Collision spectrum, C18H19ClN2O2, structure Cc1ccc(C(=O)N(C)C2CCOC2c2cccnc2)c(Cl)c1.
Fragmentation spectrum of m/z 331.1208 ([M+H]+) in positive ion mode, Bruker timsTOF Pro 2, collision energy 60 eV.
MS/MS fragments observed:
strong (>30%): 79.042 [C5H5N+] 80.050 [C5H6N+] 103.054 [C8H7+] 125.016 [C7H6Cl+] 130.066 [C9H8N+] 131.050 [C9H7O+] 148.076 [C9H10NO+] 153.011 [C8H6ClO+]
